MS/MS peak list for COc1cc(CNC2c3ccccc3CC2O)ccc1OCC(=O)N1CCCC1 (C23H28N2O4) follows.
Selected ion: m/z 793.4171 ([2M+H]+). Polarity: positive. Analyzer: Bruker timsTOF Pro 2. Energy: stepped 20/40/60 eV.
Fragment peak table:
[84.081,4] [C5H10N+]
[112.076,32] [C6H10NO+]
[248.129,100] [C14H18NO3+]
[397.213,57] [C23H29N2O4+]
Collision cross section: 278.9
